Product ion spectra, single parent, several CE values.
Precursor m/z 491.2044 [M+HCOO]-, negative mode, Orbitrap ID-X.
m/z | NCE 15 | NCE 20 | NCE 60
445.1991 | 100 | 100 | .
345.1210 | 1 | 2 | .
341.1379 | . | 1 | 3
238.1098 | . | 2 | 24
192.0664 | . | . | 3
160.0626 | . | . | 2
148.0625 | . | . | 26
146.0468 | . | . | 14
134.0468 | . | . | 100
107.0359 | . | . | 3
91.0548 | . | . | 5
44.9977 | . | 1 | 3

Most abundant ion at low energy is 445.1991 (C24H25N6O3-); at high energy it is 134.0468 (C5H4N5-).
Fragments	445.1991 C24H25N6O3-; 238.1098 C13H12N5-; 148.0625 C6H6N5-; 146.0468 C6H4N5-; 134.0468 C5H4N5-
Formula	C24H26N6O3
Smiles	COc1cc(OC)cc(C(=O)NCCn2ncc3c(NCCc4ccccc4)ncnc32)c1
